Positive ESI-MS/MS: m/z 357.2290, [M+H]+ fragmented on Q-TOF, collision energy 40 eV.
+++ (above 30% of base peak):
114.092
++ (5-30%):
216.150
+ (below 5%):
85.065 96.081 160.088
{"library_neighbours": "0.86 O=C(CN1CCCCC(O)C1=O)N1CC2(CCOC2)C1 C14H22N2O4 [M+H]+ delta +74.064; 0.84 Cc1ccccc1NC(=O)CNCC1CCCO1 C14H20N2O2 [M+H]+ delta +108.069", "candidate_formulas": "C11H30FN8O2P (+1.1 ppm), C20H28N4O2 (+1.4 ppm), C18H27F3N4 (+8.3 ppm); 36 CHNOPSFCl formulas within 10 ppm", "formula": "C20H28N4O2", "groups": "amide; alcohol; tertiary amine; benzene ring; pyrrolidine; pyrazole", "smiles": "CC(C)(C)c1cc(NC(=O)CN2CCCC2CO)n(-c2ccccc2)n1"}
